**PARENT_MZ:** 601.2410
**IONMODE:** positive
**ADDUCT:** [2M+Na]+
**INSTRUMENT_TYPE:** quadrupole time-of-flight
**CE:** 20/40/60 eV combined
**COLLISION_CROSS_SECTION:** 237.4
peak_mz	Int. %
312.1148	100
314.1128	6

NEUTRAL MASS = 289.1249
FORMULA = C15H19N3OS
FRAGMENTS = 312.1148 C15H19N3NaOS+
